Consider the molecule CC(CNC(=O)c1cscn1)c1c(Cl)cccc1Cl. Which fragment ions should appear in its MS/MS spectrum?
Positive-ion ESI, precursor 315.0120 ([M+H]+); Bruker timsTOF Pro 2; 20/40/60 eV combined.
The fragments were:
mz <- c(83.9908, 111.9857, 122.9998, 129.0121, 158.9766, 187.0077, 315.0122)
intensity <- c(0.08, 0.57, 0.08, 0.16, 1.00, 0.06, 0.24)
label <- c("C3H2NS+", "C4H2NOS+", "C7H4Cl+", "C4H5N2OS+", "C7H5Cl2+", "C9H9Cl2+", "C13H13Cl2N2OS+")
CCS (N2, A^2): 162.7
